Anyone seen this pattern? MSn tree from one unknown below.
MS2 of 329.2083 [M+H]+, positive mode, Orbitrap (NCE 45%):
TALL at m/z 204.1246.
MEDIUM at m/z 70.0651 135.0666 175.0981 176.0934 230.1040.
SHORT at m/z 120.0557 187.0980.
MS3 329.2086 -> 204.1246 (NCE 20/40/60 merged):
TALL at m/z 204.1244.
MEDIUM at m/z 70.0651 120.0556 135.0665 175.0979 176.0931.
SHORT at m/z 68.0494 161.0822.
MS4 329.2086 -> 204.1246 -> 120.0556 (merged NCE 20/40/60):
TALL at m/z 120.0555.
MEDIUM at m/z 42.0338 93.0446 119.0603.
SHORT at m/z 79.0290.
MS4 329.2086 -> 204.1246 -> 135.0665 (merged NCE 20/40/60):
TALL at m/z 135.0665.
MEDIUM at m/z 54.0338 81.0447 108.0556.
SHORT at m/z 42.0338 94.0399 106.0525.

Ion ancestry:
C17H25N6O+ -(C7H11NO)-> C10H14N5+ -(C4H8N2)-> C6H6N3+
C17H25N6O+ -(C7H11NO)-> C10H14N5+ -(C4H7N)-> C6H7N4+
FORMULA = C17H24N6O
SMILES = C1CN(C(=O)NC2CCCC2C)CC1Nc1ccc2nccn2n1
